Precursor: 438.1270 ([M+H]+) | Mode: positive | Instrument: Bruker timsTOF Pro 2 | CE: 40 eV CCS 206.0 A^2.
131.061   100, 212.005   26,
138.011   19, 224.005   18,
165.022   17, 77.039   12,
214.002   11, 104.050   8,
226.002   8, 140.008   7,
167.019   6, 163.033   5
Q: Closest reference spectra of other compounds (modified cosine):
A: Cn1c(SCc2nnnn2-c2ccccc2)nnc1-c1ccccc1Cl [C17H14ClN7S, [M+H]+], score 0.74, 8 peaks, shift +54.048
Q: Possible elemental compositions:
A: C21H20ClN7S (+1.8 ppm), C14H22F2N7O3PS (-3.0 ppm), C14H20F5N3O7 (-5.5 ppm), C15H24ClF4N3O3S (+7.8 ppm); 243 CHNOPSFCl formulas within 10 ppm
Q: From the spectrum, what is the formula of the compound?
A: C21H20ClN7S
Q: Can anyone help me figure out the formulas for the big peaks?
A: 224.005 C9H7ClN3S+; 212.005 C8H7ClN3S+; 163.033 C8H7N2S+; 77.039 C6H5+
Q: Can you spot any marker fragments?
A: 77.039 = phenyl
Q: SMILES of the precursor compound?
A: Clc1ccccc1-c1nnc(SCc2nnnn2-c2ccccc2)n1C1CCCC1
Q: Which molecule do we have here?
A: 5-({[5-(2-chlorophenyl)-4-cyclopentyl-4H-1,2,4-triazol-3-yl]sulfanyl}methyl)-1-phenyl-1H-1,2,3,4-tetrazole
